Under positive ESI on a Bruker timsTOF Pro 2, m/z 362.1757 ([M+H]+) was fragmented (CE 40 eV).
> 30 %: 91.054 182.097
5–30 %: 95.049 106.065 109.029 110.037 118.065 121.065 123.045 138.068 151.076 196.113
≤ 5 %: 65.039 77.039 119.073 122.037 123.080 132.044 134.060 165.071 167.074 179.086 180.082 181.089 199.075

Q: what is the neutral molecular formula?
C23H23NO3
Annotated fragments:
196.113 C14H14N+; 182.097 C13H12N+; 123.045 C7H7O2+; 110.037 C6H6O2+; 109.029 C6H5O2+; 106.065 C7H8N+; 95.049 C6H7O+; 91.054 C7H7+
Can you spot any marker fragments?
91.054 = benzyl/tropylium
Annotated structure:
C(=O)(COc1ccc(OCC)cc1)Nc1ccccc1Cc1ccccc1
